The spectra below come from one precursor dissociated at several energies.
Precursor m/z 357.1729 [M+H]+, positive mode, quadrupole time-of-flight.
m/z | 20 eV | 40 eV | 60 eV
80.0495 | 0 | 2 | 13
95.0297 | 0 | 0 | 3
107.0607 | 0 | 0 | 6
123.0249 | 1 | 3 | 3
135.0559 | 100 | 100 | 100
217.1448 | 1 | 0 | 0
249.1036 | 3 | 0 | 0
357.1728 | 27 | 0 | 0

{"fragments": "80.0495 C5H6N+", "formula": "C19H21FN4O2", "smiles": "O=C(c1ccc(F)cc1)N1CCCN(C(=O)c2cnn3c2CCC3)CC1"}
